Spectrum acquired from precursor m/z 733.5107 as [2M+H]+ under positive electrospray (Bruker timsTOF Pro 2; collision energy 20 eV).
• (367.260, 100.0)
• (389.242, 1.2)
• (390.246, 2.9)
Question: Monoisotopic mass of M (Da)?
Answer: 366.2519
Question: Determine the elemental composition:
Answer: C20H34N2O4
Question: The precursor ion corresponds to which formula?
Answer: C40H69N4O8+
